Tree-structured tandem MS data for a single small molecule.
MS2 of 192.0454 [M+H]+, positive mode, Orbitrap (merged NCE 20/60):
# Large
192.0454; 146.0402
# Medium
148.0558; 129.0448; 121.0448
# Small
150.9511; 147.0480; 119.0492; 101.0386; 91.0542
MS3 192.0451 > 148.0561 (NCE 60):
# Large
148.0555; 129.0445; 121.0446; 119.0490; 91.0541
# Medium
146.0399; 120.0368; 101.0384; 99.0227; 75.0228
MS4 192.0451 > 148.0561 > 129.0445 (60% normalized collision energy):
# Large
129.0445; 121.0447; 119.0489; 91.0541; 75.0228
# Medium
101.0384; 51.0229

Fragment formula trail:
C10H7FNO2+ -(CO2)-> C9H7FN+
Formula	C10H6FNO2
Smiles	O=C(O)c1cc(F)cc2ccncc12
Name	6-fluoroisoquinoline-8-carboxylic acid
